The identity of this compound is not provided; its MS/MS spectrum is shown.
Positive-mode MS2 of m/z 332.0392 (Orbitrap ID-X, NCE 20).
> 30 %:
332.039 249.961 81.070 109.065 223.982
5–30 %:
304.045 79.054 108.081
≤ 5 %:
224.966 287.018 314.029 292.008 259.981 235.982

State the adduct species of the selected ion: [M+H]+
Assign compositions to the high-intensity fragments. 314.029 C15H13BrN3+, 304.045 C14H15BrN3+, 249.961 C9H5BrN3O+, 223.982 C8H7BrN3+, 109.065 C7H9O+, 108.081 C7H10N+, 81.070 C6H9+, 79.054 C6H7+
Assign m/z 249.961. C9H5BrN3O+
Mass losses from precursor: H2O (water) to 314.029; CO (carbon monoxide) to 304.045
Molecular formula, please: C15H14BrN3O
RDBE: 10
Give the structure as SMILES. C=C1CC(C)(C(=O)Nc2ccc3cc(Br)cnc3n2)C1
